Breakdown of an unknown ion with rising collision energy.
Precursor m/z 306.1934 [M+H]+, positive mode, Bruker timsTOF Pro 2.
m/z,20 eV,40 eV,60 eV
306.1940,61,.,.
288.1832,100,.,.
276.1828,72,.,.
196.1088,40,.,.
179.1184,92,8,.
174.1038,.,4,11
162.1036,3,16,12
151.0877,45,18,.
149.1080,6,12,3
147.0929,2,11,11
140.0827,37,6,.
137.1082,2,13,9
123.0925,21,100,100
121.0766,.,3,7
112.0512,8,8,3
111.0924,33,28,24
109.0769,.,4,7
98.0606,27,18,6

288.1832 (C15H22N5O+) is most intense at low collision energy but is overtaken by 123.0925 (C7H11N2+) at high collision energy.
1. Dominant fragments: 288.1832 C15H22N5O+; 276.1828 C14H22N5O+; 196.1088 C9H14N3O2+; 179.1184 C10H15N2O+; 174.1038 C10H12N3+; 162.1036 C9H12N3+; 151.0877 C8H11N2O+; 149.1080 C9H13N2+
2. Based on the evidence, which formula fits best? C15H23N5O2
3. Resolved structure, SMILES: CCc1nc(CNC2CCOC2c2c(C)nn(C)c2C)no1
